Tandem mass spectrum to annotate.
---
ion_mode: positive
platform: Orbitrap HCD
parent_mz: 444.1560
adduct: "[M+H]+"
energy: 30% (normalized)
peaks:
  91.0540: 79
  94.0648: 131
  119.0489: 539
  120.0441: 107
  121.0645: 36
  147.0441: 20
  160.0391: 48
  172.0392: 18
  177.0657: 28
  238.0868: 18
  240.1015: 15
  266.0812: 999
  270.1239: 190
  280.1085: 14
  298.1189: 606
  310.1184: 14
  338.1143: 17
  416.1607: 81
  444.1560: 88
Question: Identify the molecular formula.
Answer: C25H21N3O5
Question: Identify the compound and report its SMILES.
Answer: CC1Oc2ccc(NC(=O)c3cccc(NC(=O)C4Cc5ccccc5O4)c3)cc2NC1=O
